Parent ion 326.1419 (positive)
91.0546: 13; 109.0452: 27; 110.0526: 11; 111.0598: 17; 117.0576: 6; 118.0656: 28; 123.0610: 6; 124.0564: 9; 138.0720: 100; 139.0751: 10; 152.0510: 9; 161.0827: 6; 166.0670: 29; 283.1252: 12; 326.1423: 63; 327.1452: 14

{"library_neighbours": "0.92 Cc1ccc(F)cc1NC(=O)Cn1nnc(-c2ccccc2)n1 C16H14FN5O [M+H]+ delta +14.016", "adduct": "[M+H]+", "formula": "C17H16FN5O", "smiles": "Cc1ccc(NC(=O)Cn2nnc(-c3ccccc3C)n2)cc1F", "instrument": "Bruker timsTOF Pro 2", "collision_energy": "20/40/60 eV combined", "ccs": "182.7"}
